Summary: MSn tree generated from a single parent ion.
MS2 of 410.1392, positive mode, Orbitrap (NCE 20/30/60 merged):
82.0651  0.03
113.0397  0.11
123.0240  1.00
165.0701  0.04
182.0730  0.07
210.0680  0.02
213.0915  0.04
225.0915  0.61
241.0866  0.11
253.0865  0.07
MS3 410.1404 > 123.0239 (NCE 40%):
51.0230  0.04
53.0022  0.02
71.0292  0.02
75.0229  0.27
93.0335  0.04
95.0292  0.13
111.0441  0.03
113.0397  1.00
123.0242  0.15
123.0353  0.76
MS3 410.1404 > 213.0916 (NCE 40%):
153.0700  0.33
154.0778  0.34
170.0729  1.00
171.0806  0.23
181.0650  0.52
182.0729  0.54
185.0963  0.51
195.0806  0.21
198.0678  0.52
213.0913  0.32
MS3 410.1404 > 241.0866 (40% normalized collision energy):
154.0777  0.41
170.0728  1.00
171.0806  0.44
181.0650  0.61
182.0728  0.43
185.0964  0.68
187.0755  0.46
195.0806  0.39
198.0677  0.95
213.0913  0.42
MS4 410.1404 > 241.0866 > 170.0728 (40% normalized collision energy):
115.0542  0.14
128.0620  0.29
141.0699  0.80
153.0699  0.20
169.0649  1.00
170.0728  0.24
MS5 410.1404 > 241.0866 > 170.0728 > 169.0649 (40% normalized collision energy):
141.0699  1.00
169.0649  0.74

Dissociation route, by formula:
C23H21FNO5+ -(C16H17NO4)-> C7H4FO+
C23H21FNO5+ -(C9H8FNO3)-> C14H13O2+
{"adduct": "[M+H]+", "formula": "C23H20FNO5", "smiles": "COc1ccc2cc(OCC3(C(=O)O)CN(C(=O)c4ccc(F)cc4)C3)ccc2c1"}
